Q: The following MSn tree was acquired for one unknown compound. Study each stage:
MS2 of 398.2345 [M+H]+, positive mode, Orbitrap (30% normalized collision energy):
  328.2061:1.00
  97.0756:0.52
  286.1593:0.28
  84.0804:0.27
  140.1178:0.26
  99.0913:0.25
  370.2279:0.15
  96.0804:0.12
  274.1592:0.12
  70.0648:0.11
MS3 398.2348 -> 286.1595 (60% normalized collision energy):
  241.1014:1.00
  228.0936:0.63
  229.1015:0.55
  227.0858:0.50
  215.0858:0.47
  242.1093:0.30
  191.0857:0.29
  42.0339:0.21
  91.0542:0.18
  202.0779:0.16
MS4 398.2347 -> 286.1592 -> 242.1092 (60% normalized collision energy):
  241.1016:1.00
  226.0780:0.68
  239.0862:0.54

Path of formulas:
C25H28N5+ -(C4H8N4)-> C21H20N+ -(C2H6N)-> C19H14+
- So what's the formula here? C25H27N5
- Identity: AT-56
- Best-matching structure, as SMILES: C1=Cc2ccccc2C(=C2CCN(CCCCc3nn[nH]n3)CC2)c2ccccc21
